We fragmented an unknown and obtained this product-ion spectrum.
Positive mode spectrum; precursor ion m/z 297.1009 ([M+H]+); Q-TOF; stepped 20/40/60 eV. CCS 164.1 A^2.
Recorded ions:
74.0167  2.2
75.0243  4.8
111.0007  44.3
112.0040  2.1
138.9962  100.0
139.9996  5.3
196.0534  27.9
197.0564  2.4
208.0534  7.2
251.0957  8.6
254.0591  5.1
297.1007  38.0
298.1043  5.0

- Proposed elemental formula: C14H17ClN2O3
- Compound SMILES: O=C(O)CN1CCCN(C(=O)c2ccccc2Cl)CC1
